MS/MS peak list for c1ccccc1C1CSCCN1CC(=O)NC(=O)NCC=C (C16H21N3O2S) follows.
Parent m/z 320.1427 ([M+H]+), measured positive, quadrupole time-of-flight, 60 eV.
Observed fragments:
> 85.040[0.085]
> 88.022[0.351]
> 91.055[1.000]
> 105.070[0.066]
> 134.019[0.049]
> 135.027[0.609]
